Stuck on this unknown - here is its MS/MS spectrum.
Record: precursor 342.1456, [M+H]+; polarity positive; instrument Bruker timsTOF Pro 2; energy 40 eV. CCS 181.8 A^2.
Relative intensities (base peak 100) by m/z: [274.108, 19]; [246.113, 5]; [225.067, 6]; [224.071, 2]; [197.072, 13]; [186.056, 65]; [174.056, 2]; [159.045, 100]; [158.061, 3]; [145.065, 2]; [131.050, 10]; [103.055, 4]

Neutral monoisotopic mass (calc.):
341.1376
Which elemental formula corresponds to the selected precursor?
C18H20N3O4+
Annotate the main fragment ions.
274.108 C15H16NO4+; 197.072 C12H9N2O+; 186.056 C11H8NO2+; 159.045 C10H7O2+; 131.050 C9H7O+
What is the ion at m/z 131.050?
C9H7O+
The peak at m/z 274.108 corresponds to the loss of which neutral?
C3H4N2
Anyone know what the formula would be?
C18H19N3O4
Determine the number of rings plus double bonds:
11
Which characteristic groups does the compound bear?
amide, alcohol, methoxy, benzene ring, furan, pyrazole
What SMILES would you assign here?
COCC1(O)CN(C(=O)c2oc3ccccc3c2Cn2cccn2)C1
